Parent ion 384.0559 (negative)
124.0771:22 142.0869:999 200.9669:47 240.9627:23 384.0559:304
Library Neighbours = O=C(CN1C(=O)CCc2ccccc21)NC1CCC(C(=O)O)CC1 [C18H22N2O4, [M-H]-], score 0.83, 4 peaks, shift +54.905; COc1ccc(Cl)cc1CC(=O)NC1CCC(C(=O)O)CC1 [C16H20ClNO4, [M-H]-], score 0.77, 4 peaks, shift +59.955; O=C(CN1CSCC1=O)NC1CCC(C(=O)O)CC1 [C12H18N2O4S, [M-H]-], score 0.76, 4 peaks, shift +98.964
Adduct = [M-H]-
Formula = C15H20BrN3O4
Smiles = COc1ncc(Br)cc1CNC(=O)NC1CCC(C(=O)O)CC1
Name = 4-({[(5-bromo-2-methoxypyridin-3-yl)methyl]carbamoyl}amino)cyclohexane-1-carboxylic acid
Instrument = Bruker timsTOF Pro 2
Collision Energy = 20/40/60 eV combined
Ccs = 178.4
